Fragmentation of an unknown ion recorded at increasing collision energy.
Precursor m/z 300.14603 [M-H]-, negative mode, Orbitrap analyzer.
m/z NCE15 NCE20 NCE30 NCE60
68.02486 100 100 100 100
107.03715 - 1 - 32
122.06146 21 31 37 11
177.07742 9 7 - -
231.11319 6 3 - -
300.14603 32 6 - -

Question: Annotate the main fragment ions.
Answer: 122.06146 C7H8NO-; 68.02486 C2H2N3-
Question: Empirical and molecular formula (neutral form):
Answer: C15H19N5O2
Question: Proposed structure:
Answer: COc1cccc(NC(=O)N2CCCC2Cn2cncn2)c1
